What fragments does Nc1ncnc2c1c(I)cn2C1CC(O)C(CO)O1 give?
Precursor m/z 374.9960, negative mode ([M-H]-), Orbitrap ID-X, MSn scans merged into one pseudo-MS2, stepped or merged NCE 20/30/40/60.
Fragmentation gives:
44.998:6 126.904:100 258.947:53 374.994:9
